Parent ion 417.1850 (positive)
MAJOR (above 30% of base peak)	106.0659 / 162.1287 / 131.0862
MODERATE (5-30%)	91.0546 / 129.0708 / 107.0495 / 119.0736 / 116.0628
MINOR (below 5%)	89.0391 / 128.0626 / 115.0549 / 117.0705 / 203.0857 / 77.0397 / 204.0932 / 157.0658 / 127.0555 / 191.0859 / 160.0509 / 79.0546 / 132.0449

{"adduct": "[M+H]+", "candidate_formulas": "C14H28Cl2F2N8 (-1.2 ppm), C22H28N2O4S (+1.8 ppm), C16H30F2N2O6S (-3.7 ppm), C13H27F2N6O5P (+6.9 ppm); 136 CHNOPSFCl formulas within 10 ppm", "formula": "C22H28N2O4S", "smiles": "CC(C)CNS(=O)(=O)c1ccc(CNC(=O)C2(O)CCc3ccccc3C2)cc1", "instrument": "Bruker timsTOF Pro 2", "collision_energy": "60 eV", "ccs": "203.2"}
